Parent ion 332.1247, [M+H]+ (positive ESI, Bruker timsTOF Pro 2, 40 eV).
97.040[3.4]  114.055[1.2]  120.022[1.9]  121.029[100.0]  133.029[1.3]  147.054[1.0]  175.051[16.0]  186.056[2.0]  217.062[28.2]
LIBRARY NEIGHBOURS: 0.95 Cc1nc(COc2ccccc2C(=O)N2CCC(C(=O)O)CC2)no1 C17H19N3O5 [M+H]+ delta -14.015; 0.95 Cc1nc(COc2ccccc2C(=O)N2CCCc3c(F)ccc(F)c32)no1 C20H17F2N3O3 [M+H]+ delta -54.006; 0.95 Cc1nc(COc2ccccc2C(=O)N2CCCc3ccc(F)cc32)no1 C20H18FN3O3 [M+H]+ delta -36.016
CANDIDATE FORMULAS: C16H17N3O5 (+1.8 ppm), C11H21Cl2F2N5 (+9.7 ppm), C13H18F5NO3 (-9.8 ppm); 59 CHNOPSFCl formulas within 10 ppm
FORMULA: C16H17N3O5
FRAGMENTS: 217.062 C11H9N2O3+, 175.051 C9H7N2O2+, 121.029 C7H5O2+, 97.040 C4H5N2O+
SMILES: c1ccc(C(=O)N2CCC(C(=O)O)C2)c(OCc2noc(C)n2)c1
